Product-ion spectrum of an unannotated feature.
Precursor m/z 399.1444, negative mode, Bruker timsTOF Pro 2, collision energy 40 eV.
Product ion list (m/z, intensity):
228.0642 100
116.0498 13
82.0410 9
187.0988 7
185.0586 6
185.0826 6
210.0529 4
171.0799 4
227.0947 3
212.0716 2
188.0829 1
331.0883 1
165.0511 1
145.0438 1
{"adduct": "[M-H]-", "neutral_mass": "400.1511", "precursor_ion": "C21H18F3N4O-", "fragments": "228.0642 C11H9F3NO-, 210.0529 C11H7F3N-, 187.0988 C10H11N4-, 185.0826 C10H9N4-, 185.0586 C10H8F3-, 116.0498 C8H6N-, 82.0410 C3H4N3-", "formula": "C21H19F3N4O", "rdbe": "13", "groups": "amide, benzene ring, trifluoromethyl", "smiles": "Cc1nc(C(NC(=O)C2CC2c2ccc(C(F)(F)F)cc2)c2ccccc2)n[nH]1"}
